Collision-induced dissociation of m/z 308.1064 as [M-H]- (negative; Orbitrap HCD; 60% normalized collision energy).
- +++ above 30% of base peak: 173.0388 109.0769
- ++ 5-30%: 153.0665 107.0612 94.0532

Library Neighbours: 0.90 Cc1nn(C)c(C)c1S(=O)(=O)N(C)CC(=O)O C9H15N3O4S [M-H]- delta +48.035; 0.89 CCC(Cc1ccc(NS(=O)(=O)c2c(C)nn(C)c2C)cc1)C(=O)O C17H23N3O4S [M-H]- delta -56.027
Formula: C14H19N3O3S
Precursor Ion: C14H18N3O3S-
Smiles: CCc1ccc(O)c(NS(=O)(=O)c2c(C)nn(C)c2C)c1
